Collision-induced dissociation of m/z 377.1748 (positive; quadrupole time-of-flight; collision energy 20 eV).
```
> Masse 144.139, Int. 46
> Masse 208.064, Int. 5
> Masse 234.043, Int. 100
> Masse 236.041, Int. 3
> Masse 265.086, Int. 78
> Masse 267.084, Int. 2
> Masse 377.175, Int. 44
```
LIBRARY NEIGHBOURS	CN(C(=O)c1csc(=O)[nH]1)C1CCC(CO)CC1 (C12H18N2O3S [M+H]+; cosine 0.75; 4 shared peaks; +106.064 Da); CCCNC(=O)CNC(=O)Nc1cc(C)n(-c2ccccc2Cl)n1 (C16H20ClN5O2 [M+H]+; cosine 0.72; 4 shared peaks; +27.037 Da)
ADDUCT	[M+H]+
NEUTRAL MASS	376.1666
FORMULA	C19H25ClN4O2
PRECURSOR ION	C19H26ClN4O2+
FRAGMENTS	265.086 C12H14ClN4O+; 234.043 C11H9ClN3O+; 144.139 C8H18NO+
GROUPS	alcohol; urea; benzene ring; pyrazole; aryl chloride
SMILES	Cc1cn(-c2ccccc2Cl)nc1NC(=O)N(C)C1CCC(CO)CC1
NAME	3-[1-(2-chlorophenyl)-4-methyl-1H-pyrazol-3-yl]-1-[4-(hydroxymethyl)cyclohexyl]-1-methylurea
